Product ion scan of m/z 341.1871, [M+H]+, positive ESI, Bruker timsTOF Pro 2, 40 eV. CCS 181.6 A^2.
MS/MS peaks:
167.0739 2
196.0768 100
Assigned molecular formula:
C20H24N2O3
Which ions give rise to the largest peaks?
196.0768 C13H10NO+
How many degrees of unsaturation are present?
10
Structure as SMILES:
COC1(CNC(=O)c2ccccc2Nc2ccccc2)CCOCC1
